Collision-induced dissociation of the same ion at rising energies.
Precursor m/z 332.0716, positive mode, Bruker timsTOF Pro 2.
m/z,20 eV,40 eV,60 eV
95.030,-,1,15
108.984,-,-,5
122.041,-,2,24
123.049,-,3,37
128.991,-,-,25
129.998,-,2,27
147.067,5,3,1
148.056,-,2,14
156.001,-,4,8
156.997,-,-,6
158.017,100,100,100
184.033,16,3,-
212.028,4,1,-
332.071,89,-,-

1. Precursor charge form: [M+H]+
2. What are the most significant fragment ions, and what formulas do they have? 184.033 C9H8ClFN+; 158.017 C7H6ClFN+; 148.056 C9H7FN+; 129.998 C6H4ClF+; 128.991 C6H3ClF+; 123.049 C7H6FN+; 122.041 C7H5FN+; 95.030 C6H4F+
3. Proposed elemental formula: C15H11ClFN5O
4. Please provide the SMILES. N#Cc1cnc(NC2CCN(c3ccc(Cl)c(F)c3)C2=O)cn1
